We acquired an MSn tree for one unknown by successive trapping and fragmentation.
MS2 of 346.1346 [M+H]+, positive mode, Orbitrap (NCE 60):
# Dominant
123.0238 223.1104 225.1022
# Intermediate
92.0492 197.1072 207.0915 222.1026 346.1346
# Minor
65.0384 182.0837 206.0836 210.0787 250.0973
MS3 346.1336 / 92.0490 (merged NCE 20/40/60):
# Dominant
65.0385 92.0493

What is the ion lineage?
C21H17FN3O+, minus C15H11FN2O gives C6H6N+
{"formula": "C21H16FN3O", "smiles": "Cc1cc(-c2nc3ccccc3[nH]2)ccc1NC(=O)c1ccccc1F"}
